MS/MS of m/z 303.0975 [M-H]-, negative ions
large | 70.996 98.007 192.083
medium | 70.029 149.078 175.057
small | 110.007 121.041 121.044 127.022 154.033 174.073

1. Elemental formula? C16H17FN2OS
2. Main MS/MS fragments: 192.083 C11H11FNO-, 175.057 C11H8FO-, 149.078 C10H10F-, 98.007 C4H4NS-, 70.029 C3H4NO-
3. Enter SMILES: Cc1ncsc1CNC(=O)C1CC(c2ccc(F)cc2)C1
4. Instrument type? Bruker timsTOF Pro 2
5. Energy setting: 40 eV
6. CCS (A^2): 177.3
